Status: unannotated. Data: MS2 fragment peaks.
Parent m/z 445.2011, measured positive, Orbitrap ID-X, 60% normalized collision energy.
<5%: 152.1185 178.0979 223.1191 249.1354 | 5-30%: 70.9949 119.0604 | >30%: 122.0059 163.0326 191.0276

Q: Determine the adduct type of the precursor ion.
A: [M+H]+
Q: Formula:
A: C21H28N6O3S
Q: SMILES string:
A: CCn1c(C2CCN(C(=O)c3sc(-n4cccc4)nc3C)CC2)nn(CCOC)c1=O
